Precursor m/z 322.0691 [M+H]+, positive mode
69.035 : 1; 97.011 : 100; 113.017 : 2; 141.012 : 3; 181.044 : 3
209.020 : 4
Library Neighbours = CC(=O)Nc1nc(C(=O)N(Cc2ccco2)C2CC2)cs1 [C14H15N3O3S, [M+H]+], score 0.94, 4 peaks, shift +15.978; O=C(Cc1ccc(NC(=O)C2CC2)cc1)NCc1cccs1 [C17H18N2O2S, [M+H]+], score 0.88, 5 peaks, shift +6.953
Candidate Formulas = C7H12F4N5O3P (+1.4 ppm), C10H15N3O7S (-3.9 ppm), C14H15N3O2S2 (+3.9 ppm), C11H19ClF3NS2 (+5.8 ppm), C9H13FN5O5P (-6.3 ppm); 77 CHNOPSFCl formulas within 10 ppm
Formula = C14H15N3O2S2
Groups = amide; thiophene; thiazole
Smiles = O=C(Cc1csc(NC(=O)C2CC2)n1)NCc1cccs1
Instrument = Bruker timsTOF Pro 2
Collision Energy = 40 eV
